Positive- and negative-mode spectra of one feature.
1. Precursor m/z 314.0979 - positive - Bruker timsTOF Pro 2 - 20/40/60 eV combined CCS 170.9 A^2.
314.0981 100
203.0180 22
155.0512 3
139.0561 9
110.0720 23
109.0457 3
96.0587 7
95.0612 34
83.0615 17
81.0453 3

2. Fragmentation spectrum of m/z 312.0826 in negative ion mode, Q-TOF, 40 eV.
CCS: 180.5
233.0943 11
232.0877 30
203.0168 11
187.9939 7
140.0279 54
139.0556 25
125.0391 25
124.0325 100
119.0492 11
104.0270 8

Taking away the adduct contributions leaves 313.0906 from 314.0979 as [M+H]+; 313.0899 from 312.0826 as [M-H]-.
Question: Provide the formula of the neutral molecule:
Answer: C13H16FN3O3S
Question: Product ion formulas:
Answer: from the [M+H]+ precursor, 203.0180 C8H8FO3S+, 139.0561 C8H8FO+, 83.0615 C4H7N2+
Question: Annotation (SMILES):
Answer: COc1ccc(S(=O)(=O)NCc2ccnn2C)c(C)c1F
